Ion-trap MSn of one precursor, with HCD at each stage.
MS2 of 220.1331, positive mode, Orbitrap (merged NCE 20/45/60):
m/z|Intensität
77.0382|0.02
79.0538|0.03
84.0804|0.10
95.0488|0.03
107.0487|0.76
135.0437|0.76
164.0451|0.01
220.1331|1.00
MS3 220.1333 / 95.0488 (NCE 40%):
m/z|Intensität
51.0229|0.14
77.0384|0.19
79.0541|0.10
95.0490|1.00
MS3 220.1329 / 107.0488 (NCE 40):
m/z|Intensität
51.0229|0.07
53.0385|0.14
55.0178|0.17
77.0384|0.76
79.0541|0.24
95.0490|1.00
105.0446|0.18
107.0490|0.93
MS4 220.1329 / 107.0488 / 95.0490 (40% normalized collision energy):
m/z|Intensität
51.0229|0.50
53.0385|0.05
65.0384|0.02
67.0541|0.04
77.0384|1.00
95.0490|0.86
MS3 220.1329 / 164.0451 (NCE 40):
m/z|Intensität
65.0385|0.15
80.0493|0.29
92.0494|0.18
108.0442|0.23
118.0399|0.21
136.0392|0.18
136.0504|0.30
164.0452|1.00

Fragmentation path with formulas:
C13H18NO2+, minus C7H11NO gives C6H7O+
C13H18NO2+, minus C6H11NO gives C7H7O+, minus C gives C6H7O+
{"adduct": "[M+H]+", "formula": "C13H17NO2", "smiles": "C1CCCCN1Cc1ccc(C(=O)O)cc1"}
